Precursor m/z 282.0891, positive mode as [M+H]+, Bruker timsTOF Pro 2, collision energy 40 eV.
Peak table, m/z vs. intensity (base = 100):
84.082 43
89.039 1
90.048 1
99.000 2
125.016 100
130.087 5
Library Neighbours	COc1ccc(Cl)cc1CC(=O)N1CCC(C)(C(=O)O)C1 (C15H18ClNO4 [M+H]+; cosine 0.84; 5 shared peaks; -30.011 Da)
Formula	C14H16ClNO3
Smiles	CC(C(=O)O)N(C(=O)Cc1ccc(Cl)cc1)C1CC1
